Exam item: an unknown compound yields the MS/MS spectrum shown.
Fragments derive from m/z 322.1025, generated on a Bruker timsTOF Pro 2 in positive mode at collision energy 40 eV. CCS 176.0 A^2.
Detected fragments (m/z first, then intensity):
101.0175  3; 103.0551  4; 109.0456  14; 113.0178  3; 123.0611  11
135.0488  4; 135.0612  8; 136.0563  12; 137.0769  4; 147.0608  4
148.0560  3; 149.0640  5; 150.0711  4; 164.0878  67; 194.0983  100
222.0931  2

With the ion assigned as [M+H]+, the free molecule has mass 322.1025 - 1.0073 = 321.0952.
We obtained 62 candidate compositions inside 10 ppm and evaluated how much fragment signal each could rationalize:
C15H16FN3O2S +1.5 ppm, 100%
C12H17F2N3O3S -2.0 ppm, 100%
C13H18F2NO4P +3.3 ppm, 100%
C12H14F3N3O4 +4.9 ppm, 100%
Fragment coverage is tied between C15H16FN3O2S and C12H14F3N3O4; the assignment is C15H16FN3O2S (+1.5 ppm, RDBE 9).
Here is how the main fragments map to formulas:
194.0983 C11H13FNO+, loss of C4H4N2OS
164.0878 C10H11FN+, loss of C5H6N2O2S
150.0711 C9H9FN+, loss of C6H8N2O2S
147.0608 C10H8F+, loss of C5H9N3O2S
137.0769 C9H10F+, loss of C6H7N3O2S
136.0563 C8H7FN+, loss of C7H10N2O2S
135.0612 C9H8F+, loss of C6H9N3O2S
123.0611 C8H8F+, loss of C7H9N3O2S
109.0456 C7H6F+, loss of C8H11N3O2S; fluorobenzyl
Fragment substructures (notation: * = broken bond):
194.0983 *CN1CCOC(c2cccc(F)c2)C1
123.0611 *CC(*)c1cccc(F)c1
109.0456 *C(*)c1cccc(F)c1
The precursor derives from 2-[2-(3-fluorophenyl)morpholin-4-yl]-N-(1,3-thiazol-2-yl)acetamide (C15H16FN3O2S), SMILES O=C(CN1CCOC(c2cccc(F)c2)C1)Nc1nccs1.
A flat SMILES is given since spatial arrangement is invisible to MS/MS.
